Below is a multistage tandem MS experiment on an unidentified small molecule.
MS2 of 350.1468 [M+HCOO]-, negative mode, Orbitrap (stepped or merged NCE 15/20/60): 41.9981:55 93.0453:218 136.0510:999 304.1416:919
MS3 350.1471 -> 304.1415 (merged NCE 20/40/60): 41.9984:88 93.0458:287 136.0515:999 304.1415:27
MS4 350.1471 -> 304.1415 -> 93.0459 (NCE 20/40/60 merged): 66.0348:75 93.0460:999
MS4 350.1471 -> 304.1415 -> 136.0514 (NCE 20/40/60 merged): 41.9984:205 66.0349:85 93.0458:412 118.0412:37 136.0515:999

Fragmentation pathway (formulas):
C15H20N5O5- -(CH2O2)-> C14H18N5O3- -(C9H13N3O3)-> C5H5N2-
C15H20N5O5- -(CH2O2)-> C14H18N5O3- -(C8H12N2O2)-> C6H6N3O-
Formula: C14H19N5O3
Smiles: CCC(=O)N1CCC(NC(=O)Nc2ccc(C(N)=O)nc2)C1
